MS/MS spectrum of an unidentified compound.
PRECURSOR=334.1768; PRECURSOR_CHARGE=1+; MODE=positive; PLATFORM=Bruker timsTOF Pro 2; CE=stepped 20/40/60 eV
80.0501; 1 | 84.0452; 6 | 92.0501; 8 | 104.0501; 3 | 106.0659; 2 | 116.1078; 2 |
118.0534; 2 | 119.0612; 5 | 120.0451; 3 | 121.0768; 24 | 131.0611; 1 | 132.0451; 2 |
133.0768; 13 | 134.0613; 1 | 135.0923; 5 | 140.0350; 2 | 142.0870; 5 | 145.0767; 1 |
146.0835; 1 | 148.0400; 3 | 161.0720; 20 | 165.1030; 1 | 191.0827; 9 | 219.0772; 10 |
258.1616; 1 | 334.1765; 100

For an [M+H]+ ion, the uncharged species has mass 334.1768 - 1.0073 = 333.1695 Da.
10 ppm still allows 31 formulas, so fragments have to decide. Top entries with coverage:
C17H23N3O4 +2.0 ppm, 99%
C11H24N7O3P +5.1 ppm, 72%
C15H20FN7O -5.4 ppm, 78%
C10H20FN9O3 +6.6 ppm, 72%
The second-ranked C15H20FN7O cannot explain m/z 191.0827, whereas C17H23N3O4 assigns it as C10H11N2O2+.
Formula C17H23N3O4 matches the most product ion signal (+2.0 ppm, 8 rings plus double bonds).
Annotated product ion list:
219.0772 C11H11N2O3+, loss of C6H13NO
191.0827 C10H11N2O2+, loss of C7H13NO2
161.0720 C9H9N2O+, loss of C8H15NO3
133.0768 C8H9N2+, loss of C9H15NO4
121.0768 C7H9N2+, loss of C10H15NO4
Best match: CC1COCCCN1C(=O)C1OCC(=O)N(C)C1c1cccnc1 [C17H23N3O4]
